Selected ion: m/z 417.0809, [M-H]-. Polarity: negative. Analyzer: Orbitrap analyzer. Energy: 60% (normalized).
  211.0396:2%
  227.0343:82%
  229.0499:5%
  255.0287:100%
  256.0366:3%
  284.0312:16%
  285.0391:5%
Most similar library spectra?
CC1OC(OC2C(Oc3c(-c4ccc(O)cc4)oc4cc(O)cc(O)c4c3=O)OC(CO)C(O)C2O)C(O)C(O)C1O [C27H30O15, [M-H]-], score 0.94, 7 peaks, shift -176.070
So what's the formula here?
C20H18O10
Which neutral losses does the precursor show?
C5H8O4 (an anhydropentose) to 285.0391
So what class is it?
Phenylpropanoids and polyketides > Flavonoids > Flavonoid glycosides
Biosynthetic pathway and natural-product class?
Shikimates and Phenylpropanoids; Flavonoids; Flavonols
Please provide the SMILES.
O=c1c(OC2OCC(O)C(O)C2O)c(-c2ccc(O)cc2)oc2cc(O)cc(O)c12
